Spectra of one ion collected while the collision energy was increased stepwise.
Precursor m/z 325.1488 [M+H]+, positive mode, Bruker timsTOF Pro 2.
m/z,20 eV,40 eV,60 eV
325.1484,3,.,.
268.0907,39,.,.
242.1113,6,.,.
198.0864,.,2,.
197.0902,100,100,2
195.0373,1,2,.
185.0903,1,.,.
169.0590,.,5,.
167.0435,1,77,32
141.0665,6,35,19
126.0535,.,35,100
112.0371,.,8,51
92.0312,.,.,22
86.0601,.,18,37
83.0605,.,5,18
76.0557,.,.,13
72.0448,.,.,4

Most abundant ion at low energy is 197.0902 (C7H12F3N2O+); at high energy it is 126.0535 (C4H7F3N+).
FORMULA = C12H19F3N4O3
SMILES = CN(C)C(=O)CN(CC(=O)NC(=O)NC1CC1)CC(F)(F)F
NAME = 2-({2-[(cyclopropylcarbamoyl)amino]-2-oxoethyl}(2,2,2-trifluoroethyl)amino)-N,N-dimethylacetamide
